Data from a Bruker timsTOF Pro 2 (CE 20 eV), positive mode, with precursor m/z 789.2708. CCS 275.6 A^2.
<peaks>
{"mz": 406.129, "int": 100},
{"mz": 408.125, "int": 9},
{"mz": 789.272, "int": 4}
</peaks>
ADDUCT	[2M+Na]+
FORMULA	C21H22ClN3O2
FRAGMENTS	406.129 C21H22ClN3NaO2+
